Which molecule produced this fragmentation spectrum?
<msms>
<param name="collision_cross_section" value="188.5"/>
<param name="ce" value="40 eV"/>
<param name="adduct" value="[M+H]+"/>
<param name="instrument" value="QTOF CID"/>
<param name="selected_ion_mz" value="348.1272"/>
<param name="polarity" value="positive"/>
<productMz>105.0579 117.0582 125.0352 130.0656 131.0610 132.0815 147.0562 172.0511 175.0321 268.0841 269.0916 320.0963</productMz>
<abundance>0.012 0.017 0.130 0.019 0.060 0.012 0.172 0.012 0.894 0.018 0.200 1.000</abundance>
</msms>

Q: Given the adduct [M+H]+, what is the neutral mass? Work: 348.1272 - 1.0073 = 347.1199 Da.
Of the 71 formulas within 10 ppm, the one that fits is C16H15F2N5O2 (+1.6 ppm, RDBE 11).
Product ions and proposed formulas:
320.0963 C14H12F2N5O2+, loss of ethylene (C2H4)
131.0610 C5H8FN2O+, loss of C11H8FN3O
The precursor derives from 4-(1-{5-[5-(difluoromethoxy)-1-methyl-1H-pyrazol-3-yl]-1,2,4-oxadiazol-3-yl}cyclobutyl)pyridine (C16H15F2N5O2), SMILES Cn1nc(-c2nc(C3(c4ccncc4)CCC3)no2)cc1OC(F)F.
